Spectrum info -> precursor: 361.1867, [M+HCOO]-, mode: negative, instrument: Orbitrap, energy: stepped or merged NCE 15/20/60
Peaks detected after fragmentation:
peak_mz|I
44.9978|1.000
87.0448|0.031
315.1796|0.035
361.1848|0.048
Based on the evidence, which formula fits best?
C16H28O6
Moieties:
lactone, alcohol
Predicted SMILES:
C1=CC(O)CC(CC(O)CCC)OC(=O)C(C)(C)C(O)C1O
